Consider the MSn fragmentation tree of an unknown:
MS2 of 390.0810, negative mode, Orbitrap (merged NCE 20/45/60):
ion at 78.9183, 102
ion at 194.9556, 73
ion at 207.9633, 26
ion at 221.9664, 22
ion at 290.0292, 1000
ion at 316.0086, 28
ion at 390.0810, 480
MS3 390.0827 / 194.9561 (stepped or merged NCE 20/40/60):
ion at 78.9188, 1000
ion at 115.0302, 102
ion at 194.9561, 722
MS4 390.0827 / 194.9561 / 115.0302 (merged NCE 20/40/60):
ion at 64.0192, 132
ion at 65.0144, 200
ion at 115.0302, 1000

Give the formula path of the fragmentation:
C18H21BrN3O2-, minus C11H17NO2 gives C7H4BrN2-, minus BrH gives C7H3N2-
Precursor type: [M-H]-
What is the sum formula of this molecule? C18H22BrN3O2
Give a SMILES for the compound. n1c(C2C3CCC(C3)N2C(=O)OC(C)(C)C)[nH]c2cc(Br)ccc12
